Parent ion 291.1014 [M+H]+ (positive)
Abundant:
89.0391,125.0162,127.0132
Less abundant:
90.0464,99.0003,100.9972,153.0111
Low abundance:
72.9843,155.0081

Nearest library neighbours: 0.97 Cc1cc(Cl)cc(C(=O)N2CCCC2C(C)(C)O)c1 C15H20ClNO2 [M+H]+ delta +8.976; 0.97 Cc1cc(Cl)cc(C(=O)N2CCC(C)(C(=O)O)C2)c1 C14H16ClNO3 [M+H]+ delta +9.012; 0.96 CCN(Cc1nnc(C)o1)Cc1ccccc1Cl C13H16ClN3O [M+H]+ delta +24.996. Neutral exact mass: 290.0934. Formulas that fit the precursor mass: C14H15ClN4O (+2.4 ppm), C12H11FN6O2 (+4.7 ppm), C10H21F2O3PS (+8.3 ppm); 48 CHNOPSFCl formulas within 10 ppm. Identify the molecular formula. C14H15ClN4O. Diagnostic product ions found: 125.0162 = chlorobenzyl. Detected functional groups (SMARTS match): amide; benzene ring; pyrrolidine; aryl chloride. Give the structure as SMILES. Cc1cc(Cl)cc(C(=O)N2CCC(c3nnc[nH]3)C2)c1. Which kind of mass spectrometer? Bruker timsTOF Pro 2. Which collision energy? 60 eV. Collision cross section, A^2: 168.7.
